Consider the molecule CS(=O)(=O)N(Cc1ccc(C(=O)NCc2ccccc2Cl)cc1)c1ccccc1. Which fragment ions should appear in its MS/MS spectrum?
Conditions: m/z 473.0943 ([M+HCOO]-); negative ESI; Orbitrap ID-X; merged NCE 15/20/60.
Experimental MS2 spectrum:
strong (>30%): 427.0888 [C22H20ClN2O3S-] 170.0273 [C7H8NO2S-] 44.9976
medium (5-30%): 256.0526 [C15H11ClNO-] 155.0039 76.9696 [CHO2S-]
weak (<5%): 92.0500 [C6H6N-] 91.0424 [C6H5N-]
